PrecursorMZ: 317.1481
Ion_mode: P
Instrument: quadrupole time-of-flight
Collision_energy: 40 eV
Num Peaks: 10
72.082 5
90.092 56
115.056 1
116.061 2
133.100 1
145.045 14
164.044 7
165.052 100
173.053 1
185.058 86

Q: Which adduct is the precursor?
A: [M+H-CH3OH]+
Q: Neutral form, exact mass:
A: 348.1685
Q: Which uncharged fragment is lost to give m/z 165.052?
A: C8H12N2O
Q: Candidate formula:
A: C18H24N2O5
Q: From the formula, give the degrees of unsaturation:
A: 8
Q: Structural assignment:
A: COc1ccc(OC)c(CC(=O)N2CCC(CN3CCOC3=O)C2)c1
